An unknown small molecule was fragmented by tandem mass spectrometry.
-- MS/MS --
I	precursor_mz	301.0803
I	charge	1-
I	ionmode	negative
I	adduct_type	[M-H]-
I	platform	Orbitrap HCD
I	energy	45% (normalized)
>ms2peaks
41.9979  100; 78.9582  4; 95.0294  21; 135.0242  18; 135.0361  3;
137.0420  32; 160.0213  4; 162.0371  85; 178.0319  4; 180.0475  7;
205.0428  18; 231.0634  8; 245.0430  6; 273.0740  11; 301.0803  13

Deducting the [M-H]- adduct from the precursor gives 301.0803 + 1.0073 = 302.0876 Da.
We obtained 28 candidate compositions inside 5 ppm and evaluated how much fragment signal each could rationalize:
C13H13F3N2O3 -0.8 ppm, 89%
C11H18N4O2S2 +1.5 ppm, 78%
C16H15FN2OS -4.4 ppm, 99%
C10H14F4N2O4 -4.6 ppm, 82%
C16H15FN2OS accounts for the largest share of fragment intensity and is selected (-4.4 ppm, RDBE 10).
MS2 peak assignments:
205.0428 C10H9N2OS-, loss of C6H5F
180.0475 C9H10NOS-, loss of C7H4FN
178.0319 C9H8NOS-, loss of C7H6FN
137.0420 C8H9S-, loss of C8H5FN2O
95.0294 C6H4F-, loss of C10H10N2OS
41.9979 CNO-, loss of C15H14FNS; cyanate
Give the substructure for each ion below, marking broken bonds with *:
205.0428 *C=NNC(=O)c1csc2c1CCCC2
180.0475 *NC(=O)c1csc2c1CCCC2
178.0319 *NC(=O)c1csc2c1CCCC2
137.0420 *c1csc2c1CCCC2
The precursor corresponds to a C16H15FN2OS species with structure O=C(NN=Cc1cccc(F)c1)c1csc2c1CCCC2.
